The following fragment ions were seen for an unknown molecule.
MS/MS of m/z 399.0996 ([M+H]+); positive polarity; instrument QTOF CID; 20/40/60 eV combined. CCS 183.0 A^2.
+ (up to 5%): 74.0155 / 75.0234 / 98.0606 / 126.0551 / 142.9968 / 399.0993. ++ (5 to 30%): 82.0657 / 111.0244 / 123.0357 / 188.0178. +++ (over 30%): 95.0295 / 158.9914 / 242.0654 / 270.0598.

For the [M+H]+ case the neutral comes to 399.0996 - 1.0073 = 398.0923 Da.
Formula: C18H17F3N2O3S, +2.8 ppm, RDBE 10 (one of 214 candidates at 10 ppm).
Diagnostic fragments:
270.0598 C12H13FNO3S+, loss of C6H5F2N
188.0178 C7H7FNO2S+, loss of C11H11F2NO
158.9914 C6H4FO2S+, loss of C12H14F2N2O
98.0606 C5H8NO+, loss of C13H10F3NO2S
95.0295 C6H4F+, loss of C12H14F2N2O3S
82.0657 C5H8N+, loss of C13H10F3NO3S
75.0234 C6H3+, loss of C12H15F3N2O3S
Suggested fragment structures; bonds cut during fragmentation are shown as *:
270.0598 *C(=O)C1CCN(S(=O)(=O)c2ccccc2F)CC1
158.9914 *S(=O)(=O)c1ccccc1F
95.0295 *c1ccccc1F
82.0657 *C1CCN(*)CC1
Final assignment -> N-(2,3-difluorophenyl)-1-(2-fluorobenzenesulfonyl)piperidine-4-carboxamide, C18H17F3N2O3S, O=C(Nc1cccc(F)c1F)C1CCN(S(=O)(=O)c2ccccc2F)CC1
